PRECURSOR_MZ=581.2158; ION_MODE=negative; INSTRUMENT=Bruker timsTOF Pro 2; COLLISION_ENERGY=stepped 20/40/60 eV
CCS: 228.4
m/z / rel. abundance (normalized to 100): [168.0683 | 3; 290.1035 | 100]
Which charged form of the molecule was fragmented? [2M-H]-. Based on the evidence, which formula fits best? C15H17NO5. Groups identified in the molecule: carboxylic acid; amide; benzene ring. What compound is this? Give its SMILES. c12cccc(C(=O)NC3CCC(C(=O)O)CC3)c1OCO2.
